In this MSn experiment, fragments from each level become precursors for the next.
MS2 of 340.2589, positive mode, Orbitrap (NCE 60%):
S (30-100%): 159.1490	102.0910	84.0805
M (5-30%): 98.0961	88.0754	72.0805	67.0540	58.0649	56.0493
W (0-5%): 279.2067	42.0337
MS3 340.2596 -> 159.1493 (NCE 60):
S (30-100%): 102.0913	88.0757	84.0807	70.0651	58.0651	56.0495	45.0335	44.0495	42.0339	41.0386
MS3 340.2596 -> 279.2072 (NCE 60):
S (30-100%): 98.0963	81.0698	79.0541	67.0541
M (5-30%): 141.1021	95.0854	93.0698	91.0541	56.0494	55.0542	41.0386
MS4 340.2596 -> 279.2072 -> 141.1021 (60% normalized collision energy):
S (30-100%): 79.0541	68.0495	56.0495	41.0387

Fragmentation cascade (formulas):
C18H34N3O3+ -(C10H15NO2)-> C8H19N2O+
C18H34N3O3+ -(C2H7NO)-> C16H27N2O2+ -(C9H14O)-> C7H13N2O+
Adduct: [M+H]+
Formula: C18H33N3O3
Smiles: CC1CN(C(=O)NCC2CCOC3(CCC3)C2)CC(C)N1CCO
